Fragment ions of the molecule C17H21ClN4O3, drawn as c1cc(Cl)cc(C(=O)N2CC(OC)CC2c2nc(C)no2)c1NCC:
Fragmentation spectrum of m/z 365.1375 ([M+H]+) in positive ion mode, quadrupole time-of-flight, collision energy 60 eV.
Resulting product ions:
117.058 2 C8H7N+
118.065 3 C8H8N+
119.073 3 C8H9N+
128.050 9 C9H6N+
129.057 6 C9H7N+
140.027 6 C7H7ClN+
164.027 100 C9H7ClN+
Ion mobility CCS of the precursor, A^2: 181.8
